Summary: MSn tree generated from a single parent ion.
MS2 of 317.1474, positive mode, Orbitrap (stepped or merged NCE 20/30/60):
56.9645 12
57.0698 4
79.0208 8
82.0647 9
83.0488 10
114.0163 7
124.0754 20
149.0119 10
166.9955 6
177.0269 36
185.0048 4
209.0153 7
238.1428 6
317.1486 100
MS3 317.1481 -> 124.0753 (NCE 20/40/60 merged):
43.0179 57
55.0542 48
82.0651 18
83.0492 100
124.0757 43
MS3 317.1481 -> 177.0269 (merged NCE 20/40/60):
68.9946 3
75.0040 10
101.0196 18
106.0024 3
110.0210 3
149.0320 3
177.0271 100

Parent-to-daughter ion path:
C15H22N2NaO4+ -(C8H12NNaO3)-> C7H10NO+
Q: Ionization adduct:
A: [M+Na]+
Q: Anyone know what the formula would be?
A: C15H22N2O4
Q: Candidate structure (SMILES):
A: CCOCC(=O)N1CC(OC)CC1COc1cccnc1
